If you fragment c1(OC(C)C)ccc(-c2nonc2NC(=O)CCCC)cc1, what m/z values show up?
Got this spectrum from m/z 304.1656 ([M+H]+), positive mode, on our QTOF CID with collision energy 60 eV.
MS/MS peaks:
**Dominant** 119.0369, 121.0290
**Intermediate** 93.0339 [C6H5O+], 91.0421
**Minor** 102.0344, 90.0346, 103.0423, 160.0499 [C8H6N3O+]
